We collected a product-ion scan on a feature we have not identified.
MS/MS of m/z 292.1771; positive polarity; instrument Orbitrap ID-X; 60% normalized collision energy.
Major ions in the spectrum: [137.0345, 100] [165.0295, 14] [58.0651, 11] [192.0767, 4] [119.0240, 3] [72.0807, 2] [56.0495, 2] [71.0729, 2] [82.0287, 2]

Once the [M+H]+ adduct is accounted for, M = 292.1771 - 1.0073 = 291.1698 Da.
Note: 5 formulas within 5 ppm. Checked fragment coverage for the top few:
C14H21N5O2 +1.0 ppm, 90%
C11H22FN5O3 -2.9 ppm, 13%
C9H22ClN9 +4.0 ppm, 17%
No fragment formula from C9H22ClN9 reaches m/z 82.0287, yet C14H21N5O2 explains it as C4H4NO+.
Top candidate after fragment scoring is C14H21N5O2 at +1.0 ppm with RDBE 7.
Main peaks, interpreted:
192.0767 C9H10N3O2+, loss of C5H12N2
119.0240 C6H3N2O+, loss of C8H19N3O
58.0651 C3H8N+, loss of C11H14N4O2
Fragmentation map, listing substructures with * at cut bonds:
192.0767 *C(=O)Nc1ccnc(C(=O)N(C)C)c1
58.0651 *C(*)N(C)C
In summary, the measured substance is C1(N(C)C)CN(C(=O)Nc2ccnc(C(=O)N(C)C)c2)C1, of composition C14H21N5O2.
